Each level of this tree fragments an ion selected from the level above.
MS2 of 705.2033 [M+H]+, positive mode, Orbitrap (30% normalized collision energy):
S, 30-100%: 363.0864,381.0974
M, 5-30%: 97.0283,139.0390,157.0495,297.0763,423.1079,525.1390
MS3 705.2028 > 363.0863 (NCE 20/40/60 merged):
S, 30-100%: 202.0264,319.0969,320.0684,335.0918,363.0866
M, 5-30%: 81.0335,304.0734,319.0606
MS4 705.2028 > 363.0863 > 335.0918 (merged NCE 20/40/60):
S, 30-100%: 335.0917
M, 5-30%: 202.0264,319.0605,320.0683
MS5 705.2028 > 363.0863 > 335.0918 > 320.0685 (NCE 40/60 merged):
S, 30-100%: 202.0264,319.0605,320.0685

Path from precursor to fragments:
C33H37O17+ -(C12H22O11)-> C21H15O6+ -(CO)-> C20H15O5+ -(CH3)-> C19H12O5+
FORMULA	C33H36O17
CLASS	Flavonoid glycosides
SMILES	COc1c(C2OCC(OC(C)=O)C(OC(C)=O)C2OC(C)=O)c(O)cc2oc(-c3ccc(OC4OC(CO)C(O)C(O)C4O)cc3)cc(=O)c12
